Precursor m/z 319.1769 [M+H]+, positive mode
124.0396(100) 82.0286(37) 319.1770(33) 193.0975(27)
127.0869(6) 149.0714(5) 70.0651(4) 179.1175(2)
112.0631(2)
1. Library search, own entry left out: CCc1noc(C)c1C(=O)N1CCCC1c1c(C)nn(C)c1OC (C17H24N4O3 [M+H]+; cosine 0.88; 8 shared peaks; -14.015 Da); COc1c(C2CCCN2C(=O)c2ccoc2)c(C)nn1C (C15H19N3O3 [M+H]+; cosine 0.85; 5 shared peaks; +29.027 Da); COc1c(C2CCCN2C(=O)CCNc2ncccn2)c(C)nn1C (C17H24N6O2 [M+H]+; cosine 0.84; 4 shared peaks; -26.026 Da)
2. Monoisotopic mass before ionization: 318.1692
3. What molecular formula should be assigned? C16H22N4O3
4. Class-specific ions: 70.0651 = pyrrolinium (proline/pyrrolidine immonium)
5. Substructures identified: amide; methoxy; pyrrolidine; pyrazole
6. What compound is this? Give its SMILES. COc1c(C2CCCN2C(=O)c2c(C)noc2C)c(C)nn1C
7. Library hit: 4-[2-(5-methoxy-1,3-dimethyl-1H-pyrazol-4-yl)pyrrolidine-1-carbonyl]-3,5-dimethyl-1,2-oxazole
8. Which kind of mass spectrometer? Bruker timsTOF Pro 2
9. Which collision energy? 20/40/60 eV combined
10. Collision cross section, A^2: 176.8
